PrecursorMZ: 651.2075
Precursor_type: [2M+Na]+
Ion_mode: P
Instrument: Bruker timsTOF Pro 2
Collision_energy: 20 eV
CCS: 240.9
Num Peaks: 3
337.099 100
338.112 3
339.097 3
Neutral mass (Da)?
314.1100
Assigned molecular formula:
C14H19FN2O3S
